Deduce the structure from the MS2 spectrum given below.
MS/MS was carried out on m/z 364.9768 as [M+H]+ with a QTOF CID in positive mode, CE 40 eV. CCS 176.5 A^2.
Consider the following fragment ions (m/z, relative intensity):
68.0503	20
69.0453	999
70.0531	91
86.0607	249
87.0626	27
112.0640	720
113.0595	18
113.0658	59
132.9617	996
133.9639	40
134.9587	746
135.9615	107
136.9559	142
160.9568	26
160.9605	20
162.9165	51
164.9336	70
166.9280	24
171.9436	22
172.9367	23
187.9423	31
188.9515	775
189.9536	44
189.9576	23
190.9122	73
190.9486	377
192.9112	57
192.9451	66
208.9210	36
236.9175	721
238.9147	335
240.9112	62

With [M+H]+ as the ion type, we get M = 364.9768 - 1.0073 = 363.9695.
Mass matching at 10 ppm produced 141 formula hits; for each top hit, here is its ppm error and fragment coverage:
C8H11ClFN2O7PS -0.5 ppm, 99%
C12H10Cl2N2O5S +2.1 ppm, 98%
C11H10ClN2O6PS +2.6 ppm, 99%
C10H12Cl2F2N2O2S2 +2.7 ppm, 99%
Parsimony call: C12H10Cl2N2O5S (+2.1 ppm, RDBE 8) beats C11H10ClN2O6PS, which covers the fragments equally but needs more heteroatom kinds.
Fragment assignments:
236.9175 C7H3Cl2O3S+, loss of C5H8N2O2
208.9210 C6H3Cl2O2S+, loss of C6H8N2O3
190.9122 C6HCl2OS+, loss of C6H10N2O4
164.9336 C5H3Cl2S+, loss of C7H8N2O5
162.9165 C5HCl2S+, loss of C7H10N2O5
112.0640 C5H8N2O+, loss of C7H3Cl2O4S
70.0531 C3H6N2+, loss of C9H5Cl2O5S
69.0453 C3H5N2+, loss of C9H6Cl2O5S
Here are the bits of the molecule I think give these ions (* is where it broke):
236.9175 *C(=O)c1cc(Cl)c(Cl)c(S(*)(=O)=O)c1
208.9210 *c1cc(Cl)c(Cl)c(S(*)(=O)=O)c1
112.0640 *Nc1c(C)noc1C
The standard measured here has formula C12H10Cl2N2O5S and structure Cc1noc(C)c1NS(=O)(=O)c1cc(C(=O)O)cc(Cl)c1Cl.
